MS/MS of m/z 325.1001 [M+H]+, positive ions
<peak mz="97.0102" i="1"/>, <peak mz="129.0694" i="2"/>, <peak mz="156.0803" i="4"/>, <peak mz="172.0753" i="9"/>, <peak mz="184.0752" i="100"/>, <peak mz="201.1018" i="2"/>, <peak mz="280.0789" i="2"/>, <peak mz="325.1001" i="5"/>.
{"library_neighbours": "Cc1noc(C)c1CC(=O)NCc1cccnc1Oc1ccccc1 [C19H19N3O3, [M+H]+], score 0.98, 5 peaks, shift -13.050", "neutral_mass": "324.0932", "formula": "C18H16N2O2S", "rdbe": "12", "smiles": "O=C(Cc1ccsc1)NCc1cccnc1Oc1ccccc1", "name": "N-[(2-PHENOXYPYRIDIN-3-YL)METHYL]-2-(THIOPHEN-3-YL)ACETAMIDE", "instrument": "Orbitrap ID-X", "collision_energy": "NCE 30"}
